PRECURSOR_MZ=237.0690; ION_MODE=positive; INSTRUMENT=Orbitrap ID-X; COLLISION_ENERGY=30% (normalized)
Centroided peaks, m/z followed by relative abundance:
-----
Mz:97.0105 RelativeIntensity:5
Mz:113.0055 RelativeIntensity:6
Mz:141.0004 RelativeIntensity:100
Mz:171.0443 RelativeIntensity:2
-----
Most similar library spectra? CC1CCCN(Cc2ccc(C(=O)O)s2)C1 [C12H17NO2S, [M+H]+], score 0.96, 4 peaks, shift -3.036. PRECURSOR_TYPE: [M+H]+. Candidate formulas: C10H14ClFO3 (+0.7 ppm), C11H12N2O2S (-1.0 ppm), C19H8 (-3.7 ppm); 10 CHNOPSFCl formulas within 5 ppm. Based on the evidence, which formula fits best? C11H12N2O2S. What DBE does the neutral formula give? 7. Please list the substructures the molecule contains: carboxylic acid, thiophene, pyrazole. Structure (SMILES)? Cc1cc(C)n(Cc2ccc(C(=O)O)s2)n1.
